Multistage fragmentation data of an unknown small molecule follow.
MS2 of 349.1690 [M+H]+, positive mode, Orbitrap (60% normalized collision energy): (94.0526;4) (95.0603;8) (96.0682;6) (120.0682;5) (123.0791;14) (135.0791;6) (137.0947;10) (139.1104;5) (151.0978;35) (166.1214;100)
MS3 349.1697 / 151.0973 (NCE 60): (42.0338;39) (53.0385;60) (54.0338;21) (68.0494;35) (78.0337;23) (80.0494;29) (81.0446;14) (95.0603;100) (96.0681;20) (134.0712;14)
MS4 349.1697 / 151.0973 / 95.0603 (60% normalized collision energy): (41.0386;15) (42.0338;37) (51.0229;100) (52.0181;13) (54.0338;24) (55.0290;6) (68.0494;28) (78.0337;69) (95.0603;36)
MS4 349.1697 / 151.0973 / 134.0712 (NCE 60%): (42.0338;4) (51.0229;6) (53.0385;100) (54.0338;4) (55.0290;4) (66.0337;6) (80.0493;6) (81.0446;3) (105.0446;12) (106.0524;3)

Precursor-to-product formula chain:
C17H25N4O2S+, minus C10H14O2S gives C7H11N4+, minus C2H4N2 gives C5H7N2+
C17H25N4O2S+, minus C10H14O2S gives C7H11N4+, minus H3N gives C7H8N3+
{"formula": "C17H24N4O2S", "smiles": "Cc1cc(C)c(S(=O)(=O)Nc2c(C)nc(N(C)C)nc2C)cc1C"}
